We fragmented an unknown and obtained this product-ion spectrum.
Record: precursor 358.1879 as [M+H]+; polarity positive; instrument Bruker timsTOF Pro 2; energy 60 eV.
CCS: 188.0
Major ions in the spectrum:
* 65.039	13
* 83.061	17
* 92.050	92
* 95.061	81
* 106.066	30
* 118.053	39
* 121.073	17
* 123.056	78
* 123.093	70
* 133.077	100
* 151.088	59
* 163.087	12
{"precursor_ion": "C18H24N5O3+", "fragments": "151.088 C8H11N2O+, 133.077 C8H9N2+, 123.093 C7H11N2+, 123.056 C6H7N2O+, 118.053 C7H6N2+, 106.066 C7H8N+, 95.061 C5H7N2+, 92.050 C6H6N+", "formula": "C18H23N5O3", "rdbe": "10", "groups": "amide, aniline nitrogen, pyridine, morpholine, pyrazole", "smiles": "Cn1cc(C(=O)Nc2ccc(N3CCOCC3)cn2)c(C2CCOC2)n1"}
